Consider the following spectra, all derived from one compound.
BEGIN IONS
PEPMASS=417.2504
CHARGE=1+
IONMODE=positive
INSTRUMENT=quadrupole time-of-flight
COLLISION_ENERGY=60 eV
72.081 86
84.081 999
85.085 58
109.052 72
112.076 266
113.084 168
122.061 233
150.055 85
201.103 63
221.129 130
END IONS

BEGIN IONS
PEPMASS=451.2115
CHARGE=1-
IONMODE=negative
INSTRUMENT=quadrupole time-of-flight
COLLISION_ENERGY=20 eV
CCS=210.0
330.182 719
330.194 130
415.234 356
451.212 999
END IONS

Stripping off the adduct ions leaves 416.2431 from 417.2504 as [M+H]+, 416.2421 from 451.2115 as [M+Cl]-.
Question: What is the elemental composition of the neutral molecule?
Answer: C22H32N4O4
Question: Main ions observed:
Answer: from the [M+H]+ precursor, 221.129 C12H17N2O2+; 122.061 C7H8NO+; 112.076 C6H10NO+; 84.081 C5H10N+; 72.081 C4H10N+
Question: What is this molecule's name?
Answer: N3-{3-[2-oxo-2-(pyrrolidin-1-yl)ethoxy]phenyl}-N1-(propan-2-yl)piperidine-1,3-dicarboxamide
Question: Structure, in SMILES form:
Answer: CC(C)NC(=O)N1CCCC(C(=O)Nc2cccc(OCC(=O)N3CCCC3)c2)C1
